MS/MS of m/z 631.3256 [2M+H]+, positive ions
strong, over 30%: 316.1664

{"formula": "C17H21N3O3", "fragments": "316.1664 C17H22N3O3+", "instrument": "Bruker timsTOF Pro 2", "collision_energy": "20 eV", "ccs": "252.8"}
